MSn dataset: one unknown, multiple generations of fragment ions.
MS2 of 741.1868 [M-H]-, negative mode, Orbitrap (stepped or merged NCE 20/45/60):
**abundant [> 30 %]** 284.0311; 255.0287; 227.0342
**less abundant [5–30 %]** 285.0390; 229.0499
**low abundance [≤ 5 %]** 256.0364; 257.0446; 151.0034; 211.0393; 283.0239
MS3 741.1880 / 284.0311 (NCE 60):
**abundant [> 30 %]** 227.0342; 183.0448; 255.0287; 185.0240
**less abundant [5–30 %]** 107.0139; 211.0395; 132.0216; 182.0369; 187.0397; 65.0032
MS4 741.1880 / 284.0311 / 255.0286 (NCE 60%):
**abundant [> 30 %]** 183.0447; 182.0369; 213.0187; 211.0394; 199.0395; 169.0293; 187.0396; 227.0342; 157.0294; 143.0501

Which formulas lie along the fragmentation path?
C32H37O20-, minus C17H29O14 gives C15H8O6-, minus CHO gives C14H7O5-
Q: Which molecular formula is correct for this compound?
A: C32H38O20
Q: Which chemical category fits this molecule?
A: Phenylpropanoids and polyketides > Flavonoids > Flavonoid glycosides
Q: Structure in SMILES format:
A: c1cc(-c2oc3cc(O)cc(O)c3c(=O)c2OC2OC(CO)C(O)C(OC3OC(CO)C(O)C(O)C3OC3OCC(O)C(O)C3O)C2O)ccc1O
